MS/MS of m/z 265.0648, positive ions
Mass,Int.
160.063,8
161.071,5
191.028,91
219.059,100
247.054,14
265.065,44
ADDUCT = [M+H]+
CANDIDATE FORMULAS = C12H12N2O3S (+2.5 ppm), C10H17O4PS (-3.8 ppm), C8H11F2N4O2P (-4.7 ppm), C6H15Cl2FN4O2 (+7.2 ppm), C5H12F3N4O3P (-9.0 ppm); 40 CHNOPSFCl formulas within 10 ppm
FORMULA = C12H12N2O3S
FRAGMENTS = 247.054 C12H11N2O2S+; 219.059 C11H11N2OS+; 191.028 C9H7N2OS+
RDBE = 8
GROUPS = carboxylic acid; thioether; benzene ring; pyrimidine
SMILES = CC(SCc1nc2ccccc2c(=O)[nH]1)C(=O)O
INSTRUMENT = Bruker timsTOF Pro 2
COLLISION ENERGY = 20 eV
CCS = 155.3
